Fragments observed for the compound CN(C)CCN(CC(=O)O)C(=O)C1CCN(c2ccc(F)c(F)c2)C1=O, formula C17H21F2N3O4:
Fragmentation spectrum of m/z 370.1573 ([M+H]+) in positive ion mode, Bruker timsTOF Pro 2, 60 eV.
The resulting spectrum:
5 to 30%: m/z 74.0603,102.0553,148.0564,153.0396,154.0477
over 30%: m/z 72.0810,140.0313,168.0627,170.0822,196.0578,223.0690,224.0526
Collision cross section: 182.1
